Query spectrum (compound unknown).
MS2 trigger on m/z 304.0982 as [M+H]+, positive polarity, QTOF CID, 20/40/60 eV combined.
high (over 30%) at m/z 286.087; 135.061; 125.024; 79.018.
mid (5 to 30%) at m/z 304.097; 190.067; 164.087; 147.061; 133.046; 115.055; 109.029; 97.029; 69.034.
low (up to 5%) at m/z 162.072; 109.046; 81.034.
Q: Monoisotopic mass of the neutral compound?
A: 303.0907
Q: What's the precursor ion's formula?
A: C16H15FNO4+
Q: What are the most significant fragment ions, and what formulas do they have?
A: 286.087 C16H13FNO3+; 164.087 C10H11FN+; 147.061 C10H8F+; 135.061 C9H8F+; 79.018 C5H3O+
Q: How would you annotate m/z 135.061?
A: C9H8F+
Q: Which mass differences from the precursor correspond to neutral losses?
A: H2O (water) to 286.087
Q: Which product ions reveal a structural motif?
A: 109.046 = fluorobenzyl
Q: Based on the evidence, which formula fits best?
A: C16H14FNO4
Q: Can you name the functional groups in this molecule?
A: carboxylic acid, amide, benzene ring, furan, aryl fluoride
Q: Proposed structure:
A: O=C(O)c1ccc(CNC(=O)C2CCc3cc(F)ccc32)o1
Q: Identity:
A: 5-{[(5-fluoro-2,3-dihydro-1H-inden-1-yl)formamido]methyl}furan-2-carboxylic acid
